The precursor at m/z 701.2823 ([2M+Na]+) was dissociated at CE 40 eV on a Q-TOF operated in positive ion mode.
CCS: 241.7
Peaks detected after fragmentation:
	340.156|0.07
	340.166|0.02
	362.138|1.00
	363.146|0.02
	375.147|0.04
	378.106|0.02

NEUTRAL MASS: 339.1471
FORMULA: C20H21NO4
